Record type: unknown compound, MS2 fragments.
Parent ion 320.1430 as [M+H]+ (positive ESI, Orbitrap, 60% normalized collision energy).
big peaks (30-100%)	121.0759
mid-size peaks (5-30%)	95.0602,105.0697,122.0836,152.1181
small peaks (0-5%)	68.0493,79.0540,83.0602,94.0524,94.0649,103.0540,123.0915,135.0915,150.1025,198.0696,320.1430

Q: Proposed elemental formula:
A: C16H21N3O2S
Q: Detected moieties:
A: sulfonamide; benzene ring; pyrazole
Q: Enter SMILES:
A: Cc1cnn(CC2CN(S(=O)(=O)CCc3ccccc3)C2)c1
